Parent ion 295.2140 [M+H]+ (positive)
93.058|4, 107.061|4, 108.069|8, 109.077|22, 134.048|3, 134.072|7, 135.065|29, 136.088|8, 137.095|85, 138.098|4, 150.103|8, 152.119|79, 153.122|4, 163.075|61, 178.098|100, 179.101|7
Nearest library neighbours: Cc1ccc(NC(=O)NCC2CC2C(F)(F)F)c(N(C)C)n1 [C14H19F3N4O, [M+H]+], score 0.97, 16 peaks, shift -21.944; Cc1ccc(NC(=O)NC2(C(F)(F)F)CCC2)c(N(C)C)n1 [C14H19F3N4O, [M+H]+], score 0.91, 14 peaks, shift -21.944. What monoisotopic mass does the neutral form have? 294.2056. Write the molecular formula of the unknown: C15H26N4O2. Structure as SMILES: Cc1ccc(NC(=O)NC(CO)C(C)(C)C)c(N(C)C)n1. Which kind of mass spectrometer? Bruker timsTOF Pro 2. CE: 40 eV. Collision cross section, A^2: 174.1.
